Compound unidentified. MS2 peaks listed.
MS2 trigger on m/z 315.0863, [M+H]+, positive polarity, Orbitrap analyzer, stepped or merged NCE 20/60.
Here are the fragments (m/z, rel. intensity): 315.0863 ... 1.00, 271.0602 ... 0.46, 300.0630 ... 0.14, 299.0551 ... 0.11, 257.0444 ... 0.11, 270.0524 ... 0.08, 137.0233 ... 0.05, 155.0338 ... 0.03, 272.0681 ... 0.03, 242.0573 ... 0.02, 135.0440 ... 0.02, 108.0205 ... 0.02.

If [M+H]+ is correct, the neutral compound is 315.0863 - 1.0073 = 314.0790 Da.
Neutral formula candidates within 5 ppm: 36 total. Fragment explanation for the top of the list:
C17H14O6 0.0 ppm, 100%
C8H16FN4O6P -0.4 ppm, 94%
C15H16F2O3S +0.6 ppm, 100%
C8H16F2N6OS2 -1.5 ppm, 93%
Result: C17H14O6 (0.0 ppm, RDBE 11). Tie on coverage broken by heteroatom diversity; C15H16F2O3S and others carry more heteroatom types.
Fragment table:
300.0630 C16H12O6+, loss of a methyl radical (CH3)
299.0551 C16H11O6+, loss of CH4
271.0602 C15H11O5+, loss of C2H4O
270.0524 C15H10O5+, loss of C2H5O
257.0444 C14H9O5+, loss of C3H6O
On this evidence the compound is 5,7-Dimethoxyluteolin (C17H14O6), SMILES COc1cc(OC)c2c(=O)cc(-c3ccc(O)c(O)c3)oc2c1.
What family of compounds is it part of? Phenylpropanoids and polyketides > Flavonoids
